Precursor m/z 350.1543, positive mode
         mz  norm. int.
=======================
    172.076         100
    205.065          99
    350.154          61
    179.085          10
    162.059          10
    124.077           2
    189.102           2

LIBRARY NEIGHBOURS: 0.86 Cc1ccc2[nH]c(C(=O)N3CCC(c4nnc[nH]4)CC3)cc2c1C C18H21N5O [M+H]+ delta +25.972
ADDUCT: [M+H]+
FORMULA: C17H23N3O3S
PRECURSOR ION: C17H24N3O3S+
NAME: [1-(4,6-dimethyl-1H-indole-2-carbonyl)piperidin-3-yl]methanesulfonamide
SMILES: Cc1cc(C)c2cc(C(=O)N3CCCC(CS(N)(=O)=O)C3)[nH]c2c1
INSTRUMENT: Bruker timsTOF Pro 2
COLLISION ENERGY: 20 eV
CCS: 186.1
